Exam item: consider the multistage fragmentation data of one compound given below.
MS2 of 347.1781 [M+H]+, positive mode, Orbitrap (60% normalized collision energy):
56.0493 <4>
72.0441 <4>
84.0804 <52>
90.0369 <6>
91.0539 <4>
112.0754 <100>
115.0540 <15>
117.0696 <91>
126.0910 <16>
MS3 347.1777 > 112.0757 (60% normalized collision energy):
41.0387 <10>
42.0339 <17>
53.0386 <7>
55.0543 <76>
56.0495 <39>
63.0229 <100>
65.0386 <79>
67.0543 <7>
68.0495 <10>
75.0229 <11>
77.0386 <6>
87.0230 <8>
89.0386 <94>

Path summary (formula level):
C19H27N2O2S+ -(C13H17NOS)-> C6H10NO+
FORMULA: C19H26N2O2S
SMILES: CC(=O)N1CCC(C(=O)N2CCSC(c3ccccc3)CC2)CC1
